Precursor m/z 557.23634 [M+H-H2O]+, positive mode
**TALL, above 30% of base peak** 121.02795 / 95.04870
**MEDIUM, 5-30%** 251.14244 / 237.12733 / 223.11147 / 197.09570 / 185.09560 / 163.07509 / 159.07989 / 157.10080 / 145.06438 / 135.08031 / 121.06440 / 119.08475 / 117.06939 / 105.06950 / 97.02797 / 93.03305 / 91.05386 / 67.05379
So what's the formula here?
C30H38O11
Top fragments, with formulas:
163.07509 C10H11O2+; 121.02795 C7H5O2+; 97.02797 C5H5O2+; 95.04870 C6H7O+; 93.03305 C6H5O+
Sum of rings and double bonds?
12
Which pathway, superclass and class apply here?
Terpenoids; Triterpenoids
Structure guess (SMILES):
CC(=O)OC1CC(O)C23COC(O)C1(C)C2CC(O)C1(C)C2C(=O)CC(c4ccoc4)C2(C)C(OC(C)=O)C(=O)C13
Name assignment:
Isochuanliansu
Typical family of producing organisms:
Meliaceae
Which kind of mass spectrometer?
Orbitrap ID-X
Collision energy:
NCE 60%
